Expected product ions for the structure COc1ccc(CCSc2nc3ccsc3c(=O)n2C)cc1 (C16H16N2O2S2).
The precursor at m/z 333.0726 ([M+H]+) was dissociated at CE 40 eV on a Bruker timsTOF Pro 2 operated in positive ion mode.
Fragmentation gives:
MZ | Rel. Int. [%]
77.039 | 6
79.054 | 11
91.055 | 2
103.055 | 12
105.070 | 46
120.057 | 9
135.081 | 100
CCS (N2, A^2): 166.4
